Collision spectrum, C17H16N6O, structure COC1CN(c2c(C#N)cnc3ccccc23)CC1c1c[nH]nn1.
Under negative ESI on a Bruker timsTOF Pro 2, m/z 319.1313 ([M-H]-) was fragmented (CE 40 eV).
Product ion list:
91.0284:88[C5H3N2-] 106.0406:72[C5H4N3-] 117.0430:112 153.0462:348[C10H5N2-] 167.0617:297[C11H7N2-] 168.0566:481[C10H6N3-] 192.0572:128[C12H6N3-] 193.0757:113[C13H9N2-] 204.0674:101[C14H8N2-] 205.0766:460[C14H9N2-] 218.0732:411[C14H8N3-] 232.0889:999[C15H10N3-] 287.1067:71[C16H11N6-]
Collision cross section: 185.9
